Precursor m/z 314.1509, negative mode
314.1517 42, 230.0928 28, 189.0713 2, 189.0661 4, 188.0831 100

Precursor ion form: [M-H]-
Enter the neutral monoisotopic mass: 315.1583
State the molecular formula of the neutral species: C17H21N3O3
Assign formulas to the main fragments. 230.0928 C12H12N3O2-, 189.0661 C10H9N2O2-, 188.0831 C10H10N3O-
Loss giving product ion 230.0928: C5H8O
Structure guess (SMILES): Cc1ccc(NC(=O)Cc2noc(CC3(O)CCCC3)n2)cc1
Which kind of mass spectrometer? Bruker timsTOF Pro 2
Which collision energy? 20 eV
Collision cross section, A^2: 179.6
